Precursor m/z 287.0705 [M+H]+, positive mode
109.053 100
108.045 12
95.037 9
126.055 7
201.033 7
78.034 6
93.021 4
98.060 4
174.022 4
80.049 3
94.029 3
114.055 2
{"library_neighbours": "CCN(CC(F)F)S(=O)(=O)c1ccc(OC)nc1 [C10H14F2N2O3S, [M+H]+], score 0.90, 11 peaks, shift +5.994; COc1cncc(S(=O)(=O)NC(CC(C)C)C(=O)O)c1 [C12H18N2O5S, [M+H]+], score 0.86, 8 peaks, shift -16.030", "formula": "C11H14N2O5S", "fragments": "201.033 C7H9N2O3S+; 109.053 C6H7NO+; 108.045 C6H6NO+; 95.037 C5H5NO+; 78.034 C5H4N+", "smiles": "C=CCN(CC(=O)O)S(=O)(=O)c1ccc(OC)nc1", "instrument": "Bruker timsTOF Pro 2", "collision_energy": "40 eV", "ccs": "158.9"}
